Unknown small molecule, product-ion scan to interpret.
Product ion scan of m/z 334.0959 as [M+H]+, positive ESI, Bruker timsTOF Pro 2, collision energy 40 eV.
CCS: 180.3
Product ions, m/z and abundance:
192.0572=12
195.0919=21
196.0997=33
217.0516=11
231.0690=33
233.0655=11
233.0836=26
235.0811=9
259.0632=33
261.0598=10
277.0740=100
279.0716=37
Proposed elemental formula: C16H16ClN3O3. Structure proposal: c1(C)ccc(-n2ncc(C(=O)OCC(N)=O)c2C2CC2)cc1Cl.
